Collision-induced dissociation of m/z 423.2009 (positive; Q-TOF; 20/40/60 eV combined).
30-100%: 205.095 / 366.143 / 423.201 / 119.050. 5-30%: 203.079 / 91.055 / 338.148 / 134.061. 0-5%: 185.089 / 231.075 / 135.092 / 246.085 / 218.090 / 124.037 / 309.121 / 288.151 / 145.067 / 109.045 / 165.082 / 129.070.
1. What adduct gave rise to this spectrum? [M+H]+
2. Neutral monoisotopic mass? 422.1930
3. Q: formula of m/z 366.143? C18H19F3N3O2+
4. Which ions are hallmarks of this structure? 91.055 = benzyl/tropylium
5. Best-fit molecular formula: C21H25F3N4O2
6. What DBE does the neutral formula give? 10
7. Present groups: amide; benzene ring; pyrazole; trifluoromethyl
8. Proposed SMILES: Cc1nn(CC(F)(F)F)c(C)c1C(C)C(=O)NCc1cccc(C(=O)NC2CC2)c1
